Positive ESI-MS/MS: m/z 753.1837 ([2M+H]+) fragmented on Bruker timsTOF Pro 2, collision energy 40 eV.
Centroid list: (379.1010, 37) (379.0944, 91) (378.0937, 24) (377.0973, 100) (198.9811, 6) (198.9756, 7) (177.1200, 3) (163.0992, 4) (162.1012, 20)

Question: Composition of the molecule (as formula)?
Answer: C17H21BrN4O
Question: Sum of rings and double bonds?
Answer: 9
Question: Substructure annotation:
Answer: methoxy, secondary amine, benzene ring, piperidine, aryl bromide
Question: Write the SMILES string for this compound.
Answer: C1(NCc2cc(Br)ccc2OC)CCCN(c2cccnn2)C1
